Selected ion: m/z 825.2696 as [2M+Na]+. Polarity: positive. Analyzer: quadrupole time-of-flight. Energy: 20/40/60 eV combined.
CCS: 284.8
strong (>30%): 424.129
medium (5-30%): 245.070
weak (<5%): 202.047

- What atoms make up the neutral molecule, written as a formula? C20H20FN3O5
- SMILES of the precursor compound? CCC(Oc1ccc(F)cc1)C(=O)Nc1nonc1-c1ccc(OC)c(OC)c1
